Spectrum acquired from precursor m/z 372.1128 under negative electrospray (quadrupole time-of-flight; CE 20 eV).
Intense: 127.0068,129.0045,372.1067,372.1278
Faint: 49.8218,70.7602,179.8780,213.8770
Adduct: [M-H]-
Formula: C19H20ClN3O3
Precursor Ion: C19H19ClN3O3-
Rdbe: 11
Smiles: O=C(O)c1cccc(CNC(=O)C2CCN(c3ccc(Cl)cn3)CC2)c1
Name: 3-({[1-(5-chloropyridin-2-yl)piperidin-4-yl]formamido}methyl)benzoic acid
